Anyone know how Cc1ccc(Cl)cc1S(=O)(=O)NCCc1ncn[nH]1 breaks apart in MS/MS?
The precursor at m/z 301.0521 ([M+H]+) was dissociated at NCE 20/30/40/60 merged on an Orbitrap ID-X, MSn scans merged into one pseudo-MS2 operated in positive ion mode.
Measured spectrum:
Abundant (> 30 %): 83.0477, 110.0587, 125.0150, 301.0522. Less abundant (5–30 %): 56.0368, 89.0384, 96.0555, 109.0508.
